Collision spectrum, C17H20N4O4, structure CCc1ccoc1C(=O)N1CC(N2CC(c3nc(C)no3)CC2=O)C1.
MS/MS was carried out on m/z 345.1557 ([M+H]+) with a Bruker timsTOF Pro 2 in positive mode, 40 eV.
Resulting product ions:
Peak m/z	Abund	label
224.1040	8
206.0927	5	C10H12N3O2+
151.0511	7	C7H7N2O2+
140.0713	25	C7H10NO2+
123.0454	100	C7H7O2+
122.0607	12	C7H8NO+
96.0450	2	C5H6NO+
95.0498	4	C6H7O+
94.0656	6	C6H8N+
83.0246	2	C3H3N2O+
